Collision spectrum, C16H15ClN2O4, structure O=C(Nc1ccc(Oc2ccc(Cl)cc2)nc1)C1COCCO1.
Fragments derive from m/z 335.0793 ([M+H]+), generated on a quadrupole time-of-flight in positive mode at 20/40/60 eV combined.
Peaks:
STRONG [above 30% of base peak]: 247.028 [C12H8ClN2O2+] / 335.080 [C16H16ClN2O4+]
MEDIUM [5-30%]: 117.045 [C7H5N2+] / 119.024 [C6H3N2O+] / 221.047 [C11H10ClN2O+] / 245.048 [C13H10ClN2O+] / 307.085 [C15H16ClN2O3+]
WEAK [below 5%]: 80.050 [C5H6N+] / 91.029 [C5H3N2+] / 93.045 [C5H5N2+] / 135.056 [C7H7N2O+] / 137.035 [C6H5N2O2+] / 183.059 / 184.064 [C11H8N2O+] / 186.078 / 211.050 [C12H7N2O2+] / 212.057 [C12H8N2O2+]
Ion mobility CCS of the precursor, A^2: 184.4
